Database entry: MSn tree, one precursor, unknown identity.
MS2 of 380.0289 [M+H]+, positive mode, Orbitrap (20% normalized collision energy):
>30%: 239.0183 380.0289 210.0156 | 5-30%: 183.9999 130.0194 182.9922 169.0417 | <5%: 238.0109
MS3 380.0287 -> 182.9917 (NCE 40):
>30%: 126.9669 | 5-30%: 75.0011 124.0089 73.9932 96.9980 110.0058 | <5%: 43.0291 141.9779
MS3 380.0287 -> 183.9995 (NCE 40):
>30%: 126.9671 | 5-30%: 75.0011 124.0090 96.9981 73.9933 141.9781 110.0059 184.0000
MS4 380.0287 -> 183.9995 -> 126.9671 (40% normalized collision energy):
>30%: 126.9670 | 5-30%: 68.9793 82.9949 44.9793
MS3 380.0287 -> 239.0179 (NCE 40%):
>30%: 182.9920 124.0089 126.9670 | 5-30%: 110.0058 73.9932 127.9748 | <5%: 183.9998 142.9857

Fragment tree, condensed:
C16H15ClN3O2S2+ -(C10H10ClO2)-> C6H5N3S2+
C16H15ClN3O2S2+ -(C10H9ClO2)-> C6H6N3S2+ -(CH3N3)-> C5H3S2+
C16H15ClN3O2S2+ -(C7H6ClO)-> C9H9N3OS2+
Question: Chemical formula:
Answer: C16H14ClN3O2S2
Question: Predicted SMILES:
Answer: Cc1cc(Cl)ccc1OC(C)C(=O)Nc1nnc(-c2cccs2)s1
